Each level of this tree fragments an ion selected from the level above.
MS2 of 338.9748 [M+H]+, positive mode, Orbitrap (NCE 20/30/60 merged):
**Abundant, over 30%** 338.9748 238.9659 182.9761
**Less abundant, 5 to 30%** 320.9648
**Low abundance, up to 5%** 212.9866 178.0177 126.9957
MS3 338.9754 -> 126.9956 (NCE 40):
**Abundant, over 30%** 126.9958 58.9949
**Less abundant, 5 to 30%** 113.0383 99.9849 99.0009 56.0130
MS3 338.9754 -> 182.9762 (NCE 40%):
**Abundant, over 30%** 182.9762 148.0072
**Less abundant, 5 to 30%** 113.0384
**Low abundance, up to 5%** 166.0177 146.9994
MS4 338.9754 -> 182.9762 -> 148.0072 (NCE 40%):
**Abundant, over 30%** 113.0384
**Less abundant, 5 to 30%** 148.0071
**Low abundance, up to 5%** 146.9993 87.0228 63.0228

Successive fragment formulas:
C14H9Cl2N2O2S+ -(C10H6Cl2O)-> C4H3N2OS+
C14H9Cl2N2O2S+ -(C5H4N2O2S)-> C9H5Cl2+ -(Cl)-> C9H5Cl+
1. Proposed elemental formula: C14H8Cl2N2O2S
2. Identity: 5-(2,4-dichlorophenyl)-N-(1,3-thiazol-2-yl)furan-2-carboxamide
3. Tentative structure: c1cnc(NC(=O)c2ccc(-c3ccc(Cl)cc3Cl)o2)s1
